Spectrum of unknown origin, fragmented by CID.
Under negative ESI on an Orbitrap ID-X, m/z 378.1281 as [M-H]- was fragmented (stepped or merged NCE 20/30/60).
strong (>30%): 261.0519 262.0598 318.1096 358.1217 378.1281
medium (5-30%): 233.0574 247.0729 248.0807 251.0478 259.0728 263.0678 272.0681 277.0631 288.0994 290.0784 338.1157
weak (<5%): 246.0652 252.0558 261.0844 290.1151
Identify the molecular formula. C16H16F3N7O. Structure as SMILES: N#Cc1cnc(Nc2cc(NCC3CNCCO3)c(C(F)(F)F)cn2)cn1.
